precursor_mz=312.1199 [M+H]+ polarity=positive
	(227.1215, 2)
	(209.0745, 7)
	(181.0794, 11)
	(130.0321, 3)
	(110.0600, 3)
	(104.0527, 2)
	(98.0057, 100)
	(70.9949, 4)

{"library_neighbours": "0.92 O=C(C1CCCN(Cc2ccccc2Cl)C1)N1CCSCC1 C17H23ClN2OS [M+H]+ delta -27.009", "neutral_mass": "311.1126", "formula": "C14H21N3OS2", "smiles": "O=C(C1CCCN(Cc2cncs2)C1)N1CCSCC1", "instrument": "Orbitrap ID-X", "collision_energy": "NCE 60"}
